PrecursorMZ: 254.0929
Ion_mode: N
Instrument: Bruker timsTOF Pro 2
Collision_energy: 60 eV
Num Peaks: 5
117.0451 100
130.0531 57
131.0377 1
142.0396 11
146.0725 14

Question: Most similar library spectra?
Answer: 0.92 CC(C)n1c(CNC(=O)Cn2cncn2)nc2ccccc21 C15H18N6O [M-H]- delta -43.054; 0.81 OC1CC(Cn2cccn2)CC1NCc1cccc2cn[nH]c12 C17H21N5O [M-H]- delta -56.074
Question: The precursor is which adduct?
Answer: [M-H]-
Question: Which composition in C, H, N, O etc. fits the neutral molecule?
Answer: C14H13N3O2
Question: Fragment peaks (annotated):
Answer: 146.0725 C8H8N3-, 130.0531 C8H6N2-, 117.0451 C7H5N2-
Question: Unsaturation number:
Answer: 10
Question: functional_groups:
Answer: amide, benzene ring, furan, imidazole
Question: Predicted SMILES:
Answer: Cc1occc1C(=O)NCc1nc2ccccc2[nH]1
Question: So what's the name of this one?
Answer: N-[(1H-1,3-benzodiazol-2-yl)methyl]-2-methylfuran-3-carboxamide
